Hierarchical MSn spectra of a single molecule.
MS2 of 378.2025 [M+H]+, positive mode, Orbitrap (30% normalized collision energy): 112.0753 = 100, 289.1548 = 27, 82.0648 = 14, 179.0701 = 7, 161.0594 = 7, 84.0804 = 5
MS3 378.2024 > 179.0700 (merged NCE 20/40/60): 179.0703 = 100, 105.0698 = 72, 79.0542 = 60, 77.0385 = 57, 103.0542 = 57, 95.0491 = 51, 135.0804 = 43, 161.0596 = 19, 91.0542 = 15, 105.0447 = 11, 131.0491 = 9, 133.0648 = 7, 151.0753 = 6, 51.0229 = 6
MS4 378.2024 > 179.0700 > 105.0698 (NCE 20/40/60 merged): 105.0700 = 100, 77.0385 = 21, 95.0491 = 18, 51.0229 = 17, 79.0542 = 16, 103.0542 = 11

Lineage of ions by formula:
C19H28N3O5+ -(C9H17N3O2)-> C10H11O3+ -(C2H2O3)-> C8H9+
Formula: C19H27N3O5
Smiles: COc1cc(C(=O)O)ccc1CCNC(=O)C1CCN(C(=O)N(C)C)CC1
